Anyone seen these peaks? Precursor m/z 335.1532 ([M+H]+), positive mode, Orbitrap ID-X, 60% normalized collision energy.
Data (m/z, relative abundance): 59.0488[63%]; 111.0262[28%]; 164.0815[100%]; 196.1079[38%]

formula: C16H22N4O2S
smiles: COCCn1nc(C)c(NC(=O)N2CCc3sccc3C2)c1C
